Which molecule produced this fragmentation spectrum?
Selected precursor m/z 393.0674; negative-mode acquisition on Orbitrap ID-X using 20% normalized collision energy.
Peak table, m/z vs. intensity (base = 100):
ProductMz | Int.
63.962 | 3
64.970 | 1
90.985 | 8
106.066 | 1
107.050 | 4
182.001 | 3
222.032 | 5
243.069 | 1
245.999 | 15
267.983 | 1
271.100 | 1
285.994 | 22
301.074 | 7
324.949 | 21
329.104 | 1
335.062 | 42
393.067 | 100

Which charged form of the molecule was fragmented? [M-H]-. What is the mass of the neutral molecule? 394.0754. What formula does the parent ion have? C18H18ClN2O4S-. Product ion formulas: 335.062 C16H16ClN2O2S-, 301.074 C16H14ClN2O2-, 285.994 C11H9ClNO4S-, 222.032 C11H9ClNO2-, 107.050 C7H7O-, 90.985 C2H3O2S-. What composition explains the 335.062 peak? C16H16ClN2O2S-. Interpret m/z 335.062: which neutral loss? C2H2O2. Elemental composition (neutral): C18H19ClN2O4S. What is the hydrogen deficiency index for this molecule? 10. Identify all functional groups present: amide, aniline nitrogen, sulfonamide, benzene ring, aryl chloride. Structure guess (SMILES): Cc1cccc(OCC(=O)Nc2ccc(Cl)c(N3CCCS3(=O)=O)c2)c1.
